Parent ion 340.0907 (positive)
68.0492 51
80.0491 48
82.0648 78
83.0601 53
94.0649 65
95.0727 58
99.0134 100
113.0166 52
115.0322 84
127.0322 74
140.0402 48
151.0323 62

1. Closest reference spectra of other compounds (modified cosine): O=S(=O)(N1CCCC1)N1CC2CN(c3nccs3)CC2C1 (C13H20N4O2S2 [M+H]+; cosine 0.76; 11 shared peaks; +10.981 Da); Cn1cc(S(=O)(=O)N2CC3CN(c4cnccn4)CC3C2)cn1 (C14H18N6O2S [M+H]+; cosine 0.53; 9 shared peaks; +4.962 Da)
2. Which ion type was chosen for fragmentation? [M+H]+
3. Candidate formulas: C21H13N3S (+1.2 ppm), C13H9N9O3 (+1.7 ppm), C13H17N5O2S2 (+3.1 ppm), C12H19ClF5NS (-3.7 ppm); 44 CHNOPSFCl formulas within 5 ppm
4. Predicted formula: C13H17N5O2S2
5. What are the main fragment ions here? 151.0323 C7H7N2S+; 127.0322 C5H7N2S+; 115.0322 C4H7N2S+; 99.0134 C4H5NS+; 95.0727 C6H9N+; 94.0649 C6H8N+; 83.0601 C4H7N2+; 82.0648 C5H8N+
6. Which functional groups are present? sulfonamide; pyrrolidine; imidazole; thiazole
7. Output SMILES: Cn1ccnc1S(=O)(=O)N1CC2CN(c3nccs3)CC2C1
8. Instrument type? Orbitrap ID-X
9. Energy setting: 60% (normalized)
